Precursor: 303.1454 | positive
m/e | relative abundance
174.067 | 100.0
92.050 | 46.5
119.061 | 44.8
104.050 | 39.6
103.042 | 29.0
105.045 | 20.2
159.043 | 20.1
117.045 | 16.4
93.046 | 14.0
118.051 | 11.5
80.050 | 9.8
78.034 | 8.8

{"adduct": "[M+H]+", "formula": "C15H18N4O3", "fragments": "174.067 C9H8N3O+; 117.045 C7H5N2+; 93.046 C5H5N2+; 92.050 C6H6N+; 80.050 C5H6N+", "rdbe": "9", "smiles": "Cn1ncc(C(=O)N2CCCC2CC(=O)O)c1-n1cccc1", "instrument": "Bruker timsTOF Pro 2", "collision_energy": "60 eV", "ccs": "164.8"}
